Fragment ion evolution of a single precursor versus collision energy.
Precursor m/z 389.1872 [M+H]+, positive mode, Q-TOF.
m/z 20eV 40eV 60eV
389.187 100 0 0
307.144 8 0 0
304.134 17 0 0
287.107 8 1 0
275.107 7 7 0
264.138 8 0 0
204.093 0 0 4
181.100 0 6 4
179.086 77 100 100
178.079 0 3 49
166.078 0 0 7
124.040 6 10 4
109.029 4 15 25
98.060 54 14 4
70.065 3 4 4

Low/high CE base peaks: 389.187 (C24H25N2O3+) / 179.086 (C14H11+).
- Assign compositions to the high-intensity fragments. 304.134 C20H18NO2+, 179.086 C14H11+, 178.079 C14H10+, 109.029 C6H5O2+, 98.060 C5H8NO+
- Provide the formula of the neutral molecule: C24H24N2O3
- Tentative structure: C1(=O)CCCN1Cc1ccc(-c2ccccc2CNC(=O)c2ccoc2C)cc1
- Proposed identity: 2-methyl-N-({4'-[(2-oxopyrrolidin-1-yl)methyl]-[1,1'-biphenyl]-2-yl}methyl)furan-3-carboxamide
